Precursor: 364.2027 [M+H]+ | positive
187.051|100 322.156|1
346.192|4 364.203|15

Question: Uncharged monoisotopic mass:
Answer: 363.1947
Question: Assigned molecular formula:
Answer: C22H25N3O2
Question: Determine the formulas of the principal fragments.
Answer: 346.192 C22H24N3O+; 187.051 C10H7N2O2+
Question: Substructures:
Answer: amide; benzene ring; pyridine; pyrimidine
Question: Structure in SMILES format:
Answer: Cc1ccc2ncc(C(=O)Nc3c(C(C)C)cccc3C(C)C)c(=O)n2c1
Question: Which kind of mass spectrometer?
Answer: Bruker timsTOF Pro 2
Question: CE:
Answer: 20 eV
Question: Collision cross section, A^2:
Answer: 192.5
